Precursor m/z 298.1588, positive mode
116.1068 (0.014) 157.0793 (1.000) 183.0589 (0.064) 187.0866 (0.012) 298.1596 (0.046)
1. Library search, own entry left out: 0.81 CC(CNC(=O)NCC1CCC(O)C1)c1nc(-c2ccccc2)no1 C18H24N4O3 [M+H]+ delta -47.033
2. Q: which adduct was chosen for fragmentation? [M+H]+
3. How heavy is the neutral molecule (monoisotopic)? 297.1511
4. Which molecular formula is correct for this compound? C14H23N3O2S
5. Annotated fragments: 183.0589 C8H11N2OS+; 157.0793 C7H13N2S+
6. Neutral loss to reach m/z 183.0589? C6H13NO
7. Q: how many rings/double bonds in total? 5
8. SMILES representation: CC(C)(C)c1cnc(NC(=O)NC2CC(O)C2(C)C)s1
9. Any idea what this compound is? 1-(5-tert-butyl-1,3-thiazol-2-yl)-3-(3-hydroxy-2,2-dimethylcyclobutyl)urea
10. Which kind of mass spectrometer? Orbitrap ID-X
11. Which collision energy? NCE 30%
